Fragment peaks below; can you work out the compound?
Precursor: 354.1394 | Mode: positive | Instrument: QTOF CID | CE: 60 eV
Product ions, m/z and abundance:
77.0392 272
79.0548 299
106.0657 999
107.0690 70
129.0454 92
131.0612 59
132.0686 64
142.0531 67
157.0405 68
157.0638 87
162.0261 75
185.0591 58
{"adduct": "[M+H]+", "formula": "C18H19N5OS", "smiles": "CSc1cnn(-c2ccccc2)c1NC(=O)NCc1cccc(C)n1"}
